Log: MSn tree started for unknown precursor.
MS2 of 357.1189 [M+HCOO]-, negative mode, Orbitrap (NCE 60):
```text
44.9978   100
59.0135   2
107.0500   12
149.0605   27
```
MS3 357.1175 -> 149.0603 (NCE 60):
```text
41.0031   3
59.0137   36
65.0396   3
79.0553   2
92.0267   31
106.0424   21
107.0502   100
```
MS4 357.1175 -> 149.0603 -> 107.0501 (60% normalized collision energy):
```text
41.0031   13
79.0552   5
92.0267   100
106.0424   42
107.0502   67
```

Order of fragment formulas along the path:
C16H21O9- -(C7H12O7)-> C9H9O2- -(C2H2O)-> C7H7O-
Write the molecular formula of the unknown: C15H20O7. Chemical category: Organooxygen compounds / Carbohydrates and carbohydrate conjugates. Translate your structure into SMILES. CC(=O)c1c(C)cccc1OC1OC(CO)C(O)C(O)C1O. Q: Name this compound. Juniperoside III.
